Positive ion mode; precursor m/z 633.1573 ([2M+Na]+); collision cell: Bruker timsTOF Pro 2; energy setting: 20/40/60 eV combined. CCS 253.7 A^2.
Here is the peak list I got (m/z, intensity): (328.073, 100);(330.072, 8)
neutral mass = 305.0834
formula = C14H15N3O3S
rdbe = 9
